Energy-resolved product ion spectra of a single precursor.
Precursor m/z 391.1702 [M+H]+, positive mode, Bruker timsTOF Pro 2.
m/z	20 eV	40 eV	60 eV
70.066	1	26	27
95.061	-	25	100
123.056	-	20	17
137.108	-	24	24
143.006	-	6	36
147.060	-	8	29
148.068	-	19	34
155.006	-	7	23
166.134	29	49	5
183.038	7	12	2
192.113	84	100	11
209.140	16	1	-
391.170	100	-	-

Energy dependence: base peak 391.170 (C20H25ClFN4O+) at low CE -> 95.061 (C5H7N2+) at high CE.
{"fragments": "209.140 C10H17N4O+, 192.113 C10H14N3O+, 183.038 C10H9ClF+, 166.134 C9H16N3+, 155.006 C8H5ClF+, 148.068 C10H9F+, 147.060 C10H8F+, 143.006 C7H5ClF+", "formula": "C20H24ClFN4O", "smiles": "Cn1nccc1C1CCCN(C(=O)NCC2(c3ccc(F)cc3Cl)CC2)C1"}
